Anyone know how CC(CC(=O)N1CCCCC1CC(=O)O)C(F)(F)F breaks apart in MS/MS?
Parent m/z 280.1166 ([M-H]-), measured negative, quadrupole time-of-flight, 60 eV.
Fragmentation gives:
peaks = [(93.022, 999, "C5H3NO-"), (91.038, 458, "C4H5F2-"), (143.090, 124), (107.037, 105, "C6H5NO-"), (120.048, 104), (108.045, 100, "C6H6NO-"), (132.044, 99, "C8H6NO-")]
